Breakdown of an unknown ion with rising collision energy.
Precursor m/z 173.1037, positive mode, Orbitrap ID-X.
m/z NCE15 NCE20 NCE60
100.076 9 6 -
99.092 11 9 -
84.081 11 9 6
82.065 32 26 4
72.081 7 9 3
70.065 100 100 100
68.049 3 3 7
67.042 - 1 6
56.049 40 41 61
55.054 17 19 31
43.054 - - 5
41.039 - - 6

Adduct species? [M+H]+
Which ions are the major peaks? 84.081 C5H10N+; 82.065 C5H8N+; 70.065 C4H8N+; 56.049 C3H6N+; 55.054 C4H7+
Determine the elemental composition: C6H12N4O2
Library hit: azidonorleucine
Write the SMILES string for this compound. C(CCCN=[N+]=[N-])C(N)C(=O)O
